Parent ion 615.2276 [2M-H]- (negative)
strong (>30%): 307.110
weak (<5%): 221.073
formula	C15H17FN2O4
rdbe	8
name	3-{[2-fluoro-5-(2-oxopyrrolidin-1-yl)phenyl]formamido}-2-methylpropanoic acid
smiles	CC(CNC(=O)c1cc(N2CCCC2=O)ccc1F)C(=O)O
instrument	Bruker timsTOF Pro 2
collision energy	20/40/60 eV combined
ccs	227.8
